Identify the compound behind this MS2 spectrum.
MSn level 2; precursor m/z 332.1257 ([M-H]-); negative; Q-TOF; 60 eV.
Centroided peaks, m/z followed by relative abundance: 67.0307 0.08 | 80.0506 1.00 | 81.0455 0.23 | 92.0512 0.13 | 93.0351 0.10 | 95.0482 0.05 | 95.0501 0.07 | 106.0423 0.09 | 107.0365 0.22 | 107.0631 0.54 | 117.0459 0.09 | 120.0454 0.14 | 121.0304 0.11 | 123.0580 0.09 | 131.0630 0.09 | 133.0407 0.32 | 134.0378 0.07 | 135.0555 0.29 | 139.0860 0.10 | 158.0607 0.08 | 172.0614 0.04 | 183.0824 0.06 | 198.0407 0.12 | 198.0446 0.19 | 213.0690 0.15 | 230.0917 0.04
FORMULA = C16H19N3O5
GROUPS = carboxylic acid; amide; methoxy; furan; pyrazole
SMILES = COCCn1ncc(C(=O)N2CCc3occc3C2C(=O)O)c1C
